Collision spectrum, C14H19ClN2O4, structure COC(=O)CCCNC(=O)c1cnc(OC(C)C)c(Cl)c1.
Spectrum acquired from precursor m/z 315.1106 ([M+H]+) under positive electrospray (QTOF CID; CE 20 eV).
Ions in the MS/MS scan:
[100.076, 11][C5H10NO+]  [155.985, 100][C6H3ClNO2+]  [198.032, 80][C9H9ClNO2+]  [315.111, 5][C14H20ClN2O4+]
Collision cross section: 177.7
